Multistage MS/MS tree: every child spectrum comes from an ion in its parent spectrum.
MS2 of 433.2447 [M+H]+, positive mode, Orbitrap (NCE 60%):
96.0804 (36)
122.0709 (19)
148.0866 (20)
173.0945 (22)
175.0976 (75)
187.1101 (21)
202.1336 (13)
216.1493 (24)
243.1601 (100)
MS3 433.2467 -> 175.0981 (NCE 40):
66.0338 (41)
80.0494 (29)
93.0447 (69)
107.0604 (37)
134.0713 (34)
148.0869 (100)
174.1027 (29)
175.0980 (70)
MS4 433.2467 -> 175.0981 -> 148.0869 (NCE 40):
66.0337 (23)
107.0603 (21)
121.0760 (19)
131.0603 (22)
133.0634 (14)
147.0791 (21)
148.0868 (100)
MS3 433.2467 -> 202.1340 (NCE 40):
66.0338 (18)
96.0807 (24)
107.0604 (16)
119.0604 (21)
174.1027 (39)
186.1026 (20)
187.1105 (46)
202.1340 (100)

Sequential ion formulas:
C23H29N8O+ -(C14H18N4O)-> C9H11N4+ -(CHN)-> C8H10N3+
C23H29N8O+ -(C11H13N5O)-> C12H16N3+
1. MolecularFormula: C23H28N8O
2. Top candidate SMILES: Cc1cc(N2CCC(COc3cc(-n4nc(C)cc4C)ncn3)CC2)n2nc(C)cc2n1
